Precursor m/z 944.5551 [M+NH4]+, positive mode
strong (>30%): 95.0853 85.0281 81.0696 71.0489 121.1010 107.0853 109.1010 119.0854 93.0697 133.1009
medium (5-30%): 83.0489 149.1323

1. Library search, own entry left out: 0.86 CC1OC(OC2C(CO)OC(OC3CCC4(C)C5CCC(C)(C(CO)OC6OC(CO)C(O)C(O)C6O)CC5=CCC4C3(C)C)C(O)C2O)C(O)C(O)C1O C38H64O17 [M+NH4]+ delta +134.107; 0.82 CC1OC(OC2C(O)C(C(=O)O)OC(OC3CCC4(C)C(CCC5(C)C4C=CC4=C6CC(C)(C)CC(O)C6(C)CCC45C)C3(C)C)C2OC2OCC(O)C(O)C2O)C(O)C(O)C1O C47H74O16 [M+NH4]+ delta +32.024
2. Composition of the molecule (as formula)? C48H78O17
3. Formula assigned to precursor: C48H82NO17+
4. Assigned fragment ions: 85.0281 C4H5O2+; 81.0696 C6H9+; 71.0489 C4H7O+
5. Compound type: Prenol lipids / Terpene glycosides
6. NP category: Terpenoids; Triterpenoids
7. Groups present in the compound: carboxylic acid; alcohol; glycoside
8. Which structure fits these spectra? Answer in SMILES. CC1OC(OC2C(OC3C(OC4CCC5(C)C(CCC6(C)C5CC=C5C7CC(C)(C)CC(O)C7(C)CCC56C)C4(C)C)OC(C(=O)O)C(O)C3O)OC(CO)C(O)C2O)C(O)C(O)C1O
9. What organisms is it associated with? Pueraria montana, Abrus precatorius
10. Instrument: Orbitrap ID-X
11. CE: 60% (normalized)
